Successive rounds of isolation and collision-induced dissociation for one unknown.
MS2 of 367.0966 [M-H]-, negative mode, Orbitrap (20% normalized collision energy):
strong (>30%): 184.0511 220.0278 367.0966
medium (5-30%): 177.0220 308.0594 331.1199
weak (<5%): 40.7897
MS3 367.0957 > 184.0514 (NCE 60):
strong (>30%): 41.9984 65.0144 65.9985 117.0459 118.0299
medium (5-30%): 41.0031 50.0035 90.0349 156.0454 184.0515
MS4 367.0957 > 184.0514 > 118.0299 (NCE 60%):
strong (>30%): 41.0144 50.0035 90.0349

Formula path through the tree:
C19H16ClN4O2- -(C9H10ClNO)-> C10H6N3O-
formula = C19H17ClN4O2
smiles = NC(=O)CC(NC(=O)c1cn[nH]c1-c1ccccc1Cl)c1ccccc1
